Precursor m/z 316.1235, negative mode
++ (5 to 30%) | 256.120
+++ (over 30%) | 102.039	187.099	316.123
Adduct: [M-H]-
Formula: C15H19N5OS
Fragments: 256.120 C13H14N5O-; 187.099 C10H11N4-; 102.039 C4H8NS-
Rdbe: 9
Smiles: Cc1cc(C)n(-c2ccc(NC(=O)N3CCSCC3)cn2)n1
Instrument: Bruker timsTOF Pro 2
Collision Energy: 20 eV
Ccs: 184.3
